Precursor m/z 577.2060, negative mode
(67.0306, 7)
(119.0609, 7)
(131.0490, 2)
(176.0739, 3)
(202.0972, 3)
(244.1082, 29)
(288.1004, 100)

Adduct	[2M-H]-
Formula	C14H15N3O4
Smiles	O=C(O)c1cnn(C2CCCN(C(=O)c3ccco3)C2)c1
Instrument	Bruker timsTOF Pro 2
Collision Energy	stepped 20/40/60 eV
Ccs	239.3
